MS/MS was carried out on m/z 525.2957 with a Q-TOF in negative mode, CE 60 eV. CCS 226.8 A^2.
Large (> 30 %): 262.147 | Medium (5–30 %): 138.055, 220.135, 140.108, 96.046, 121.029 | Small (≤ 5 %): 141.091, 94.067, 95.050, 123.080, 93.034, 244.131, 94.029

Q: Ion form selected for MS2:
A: [2M-H]-
Q: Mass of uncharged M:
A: 263.1521
Q: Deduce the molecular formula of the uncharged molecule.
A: C15H21NO3
Q: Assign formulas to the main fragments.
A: 220.135 C13H18NO2-, 140.108 C8H14NO-, 138.055 C7H8NO2-, 121.029 C7H5O2-, 96.046 C5H6NO-
Q: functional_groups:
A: amide, phenol, benzene ring
Q: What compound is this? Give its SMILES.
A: O=C(CC1CCCCC1)NCc1cc(O)cc(O)c1
